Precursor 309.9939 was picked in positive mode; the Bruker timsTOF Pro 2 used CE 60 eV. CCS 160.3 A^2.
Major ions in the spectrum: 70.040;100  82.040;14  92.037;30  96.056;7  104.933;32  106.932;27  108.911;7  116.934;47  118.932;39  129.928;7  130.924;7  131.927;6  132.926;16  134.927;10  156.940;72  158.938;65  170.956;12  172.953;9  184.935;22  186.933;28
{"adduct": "[M+H]+", "neutral_mass": "308.9861", "fragments": "116.934 C3H2Br+; 92.037 C5H4N2+; 70.040 C2H4N3+", "formula": "C10H8BrN5O2", "smiles": "Brc1ccc(-c2noc(CCn3cncn3)n2)o1", "name": "3-(5-bromofuran-2-yl)-5-[2-(1H-1,2,4-triazol-1-yl)ethyl]-1,2,4-oxadiazole"}
